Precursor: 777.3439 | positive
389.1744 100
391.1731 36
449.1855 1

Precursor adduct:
[2M+H]+
What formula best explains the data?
C20H25ClN4O2
MS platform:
Bruker timsTOF Pro 2
Energy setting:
40 eV
CCS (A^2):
260.6
